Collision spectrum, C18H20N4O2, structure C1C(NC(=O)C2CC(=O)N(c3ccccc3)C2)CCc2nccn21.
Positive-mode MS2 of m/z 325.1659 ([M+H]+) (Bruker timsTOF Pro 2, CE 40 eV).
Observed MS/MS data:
81.0451; 30 (C4H5N2+) | 82.0524; 119 (C4H6N2+) | 95.0607; 145 (C5H7N2+) | 106.0526; 48 (C6H6N2+) | 118.0659; 48 (C8H8N+) | 119.0610; 80 (C7H7N2+) | 121.0764; 479 (C7H9N2+) | 139.0871; 655 (C7H11N2O+) | 146.0605; 999 (C9H8NO+) | 187.0868; 31 (C11H11N2O+) | 188.0717; 880 (C11H10NO2+) | 325.1674; 197 (C18H21N4O2+)
